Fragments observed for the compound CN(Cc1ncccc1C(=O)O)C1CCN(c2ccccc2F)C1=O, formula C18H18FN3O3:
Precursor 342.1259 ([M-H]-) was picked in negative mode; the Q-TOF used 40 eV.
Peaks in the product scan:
strong (>30%): 92.050 [C6H6N-]
medium (5-30%): 282.105 [C16H13FN3O-] 110.041 [C6H5FN-]
weak (<5%): 171.056 [C10H7N2O-]
Ion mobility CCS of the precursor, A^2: 191.1
